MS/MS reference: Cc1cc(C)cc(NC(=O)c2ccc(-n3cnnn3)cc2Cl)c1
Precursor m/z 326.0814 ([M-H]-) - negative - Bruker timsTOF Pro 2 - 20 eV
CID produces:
mz,intensity,formula
115.0304,72,
150.0005,3,
151.0075,58,
179.0134,100,C7H4ClN4-
235.0882,5,
262.0992,11,
271.0654,3,
298.0772,36,
326.0829,39,C16H13ClN5O-
CCS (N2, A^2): 184.0
